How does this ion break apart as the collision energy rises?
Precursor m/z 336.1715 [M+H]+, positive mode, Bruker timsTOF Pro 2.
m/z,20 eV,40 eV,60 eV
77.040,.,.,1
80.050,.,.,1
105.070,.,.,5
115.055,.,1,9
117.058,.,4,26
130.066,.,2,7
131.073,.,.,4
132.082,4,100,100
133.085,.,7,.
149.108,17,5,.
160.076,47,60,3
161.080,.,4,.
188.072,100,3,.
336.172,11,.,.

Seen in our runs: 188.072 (C11H10NO2+) tops the low-energy scan, 132.082 (C9H10N+) tops the high-energy scan.
1. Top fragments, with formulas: 188.072 C11H10NO2+, 160.076 C10H10NO+, 149.108 C9H13N2+, 132.082 C9H10N+, 117.058 C8H7N+
2. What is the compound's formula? C20H21N3O2
3. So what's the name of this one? 1-{2-oxo-2-[2-(pyridin-3-yl)pyrrolidin-1-yl]ethyl}-1,2,3,4-tetrahydroquinolin-2-one
4. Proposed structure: c1ccncc1C1CCCN1C(=O)CN1C(=O)CCc2ccccc21
